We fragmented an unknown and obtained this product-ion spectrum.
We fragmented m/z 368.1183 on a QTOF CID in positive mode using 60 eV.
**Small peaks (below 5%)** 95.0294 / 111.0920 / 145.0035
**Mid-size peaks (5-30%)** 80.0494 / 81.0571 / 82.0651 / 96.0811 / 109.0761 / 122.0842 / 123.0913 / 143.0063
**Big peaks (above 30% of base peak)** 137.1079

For [M+H]+ the neutral molecule weighs 368.1183 - 1.0073 = 367.1110.
111 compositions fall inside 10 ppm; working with C17H19ClFN3O3 (+3.1 ppm; RDBE 9).
Annotated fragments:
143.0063 C7H5ClF+, loss of C10H15N3O3
137.1079 C8H13N2+, loss of C9H7ClFNO3
123.0913 C7H11N2+, loss of C10H9ClFNO3
122.0842 C7H10N2+, loss of C10H10ClFNO3
109.0761 C6H9N2+, loss of C11H11ClFNO3
Fragment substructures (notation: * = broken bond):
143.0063 *C(*)c1ccc(Cl)c(F)c1
137.1079 *C(C)c1c(C)nn(C)c1C
109.0761 *c1c(C)nn(C)c1C
Identified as 2-(4-chloro-3-fluorophenyl)-2-[2-(1,3,5-trimethyl-1H-pyrazol-4-yl)propanamido]acetic acid (C17H19ClFN3O3); SMILES: Cc1nn(C)c(C)c1C(C)C(=O)NC(C(=O)O)c1ccc(Cl)c(F)c1
